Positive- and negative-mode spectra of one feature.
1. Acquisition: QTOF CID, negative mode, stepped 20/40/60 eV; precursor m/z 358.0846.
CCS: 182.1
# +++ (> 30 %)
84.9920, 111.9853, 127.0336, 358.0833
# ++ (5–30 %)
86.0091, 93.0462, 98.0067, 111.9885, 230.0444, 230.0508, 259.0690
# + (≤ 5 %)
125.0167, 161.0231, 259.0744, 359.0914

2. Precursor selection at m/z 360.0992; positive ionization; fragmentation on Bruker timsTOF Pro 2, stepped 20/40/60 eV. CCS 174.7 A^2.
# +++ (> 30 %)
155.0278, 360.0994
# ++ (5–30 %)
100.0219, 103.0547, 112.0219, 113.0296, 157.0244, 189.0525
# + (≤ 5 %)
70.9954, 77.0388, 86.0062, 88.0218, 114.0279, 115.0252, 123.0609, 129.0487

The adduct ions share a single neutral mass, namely 359.0919 from 358.0846 as [M-H]-; 359.0919 from 360.0992 as [M+H]+.
Assigned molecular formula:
C15H16F3N3O2S
What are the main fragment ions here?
from the [M-H]- precursor, 161.0231 C7H4F3O-, 127.0336 C5H7N2S-, 98.0067 C4H4NS-
Any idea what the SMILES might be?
Cc1ncc(CNC(=O)NC(C)c2ccc(OC(F)(F)F)cc2)s1
Title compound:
3-[(2-methyl-1,3-thiazol-5-yl)methyl]-1-[(1S)-1-[4-(trifluoromethoxy)phenyl]ethyl]urea
